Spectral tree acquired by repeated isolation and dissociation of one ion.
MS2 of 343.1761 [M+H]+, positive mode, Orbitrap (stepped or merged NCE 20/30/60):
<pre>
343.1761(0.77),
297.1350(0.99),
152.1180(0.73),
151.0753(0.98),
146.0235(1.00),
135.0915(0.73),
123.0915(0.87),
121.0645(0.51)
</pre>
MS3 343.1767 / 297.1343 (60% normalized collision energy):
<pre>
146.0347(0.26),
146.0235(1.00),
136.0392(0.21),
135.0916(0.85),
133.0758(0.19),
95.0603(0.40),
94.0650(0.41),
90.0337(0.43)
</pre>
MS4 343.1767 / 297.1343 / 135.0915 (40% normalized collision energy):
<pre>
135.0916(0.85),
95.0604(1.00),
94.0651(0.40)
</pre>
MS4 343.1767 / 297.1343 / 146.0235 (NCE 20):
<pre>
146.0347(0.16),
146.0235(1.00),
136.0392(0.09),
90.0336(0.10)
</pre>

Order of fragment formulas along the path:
C18H23N4O3+, minus C2H6O gives C16H17N4O2+, minus C8H6N2O2 gives C8H11N2+
C18H23N4O3+, minus C2H6O gives C16H17N4O2+, minus C8H13N3 gives C8H4NO2+
What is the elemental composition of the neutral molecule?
C18H22N4O3
Please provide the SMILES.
CCOC(=O)c1ccc(NC(=O)N2CCC(c3cnn(C)c3)C2)cc1
